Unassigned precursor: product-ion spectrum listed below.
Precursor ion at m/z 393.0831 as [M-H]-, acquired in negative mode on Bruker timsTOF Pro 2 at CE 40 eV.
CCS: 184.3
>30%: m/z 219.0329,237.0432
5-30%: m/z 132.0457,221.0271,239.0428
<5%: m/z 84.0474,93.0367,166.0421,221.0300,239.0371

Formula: C19H17ClF2N2O3
Smiles: O=C(NCc1ccccc1OC(F)F)c1ccc(Cl)cc1N1CCCC1=O
Name: 4-chloro-N-{[2-(difluoromethoxy)phenyl]methyl}-2-(2-oxopyrrolidin-1-yl)benzamide
